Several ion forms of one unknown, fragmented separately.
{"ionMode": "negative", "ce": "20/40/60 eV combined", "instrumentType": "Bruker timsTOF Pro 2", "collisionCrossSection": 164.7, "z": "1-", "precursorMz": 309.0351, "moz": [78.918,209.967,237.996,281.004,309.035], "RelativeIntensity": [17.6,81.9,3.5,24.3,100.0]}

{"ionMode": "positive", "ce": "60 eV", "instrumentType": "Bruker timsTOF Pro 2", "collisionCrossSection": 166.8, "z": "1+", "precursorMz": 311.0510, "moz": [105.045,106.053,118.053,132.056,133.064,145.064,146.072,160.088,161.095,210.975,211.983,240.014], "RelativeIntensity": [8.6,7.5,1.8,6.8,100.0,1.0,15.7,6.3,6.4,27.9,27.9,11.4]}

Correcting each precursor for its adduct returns 310.0424 from 309.0351 as [M-H]-; 310.0437 from 311.0510 as [M+H]+.
formula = C12H15BrN4O
fragments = from the [M+H]+ precursor, 240.014 C9H11BrN3+, 211.983 C7H7BrN3+, 160.088 C9H10N3+
smiles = CCn1c(NC(=O)CNC)nc2ccc(Br)cc21
name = N-(6-bromo-1-ethyl-1H-1,3-benzodiazol-2-yl)-2-(methylamino)acetamide
